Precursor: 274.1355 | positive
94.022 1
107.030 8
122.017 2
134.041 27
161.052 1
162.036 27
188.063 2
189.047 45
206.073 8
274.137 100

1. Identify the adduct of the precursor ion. [M+H]+
2. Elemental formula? C15H16FN3O
3. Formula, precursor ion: C15H17FN3O+
4. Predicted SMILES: O=C(NC1CCCC1)c1cc(F)ccc1-n1ccnc1
5. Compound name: N-cyclopentyl-5-fluoro-2-(1H-imidazol-1-yl)benzamide
6. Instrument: Bruker timsTOF Pro 2
7. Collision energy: 20/40/60 eV combined
8. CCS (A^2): 165.7
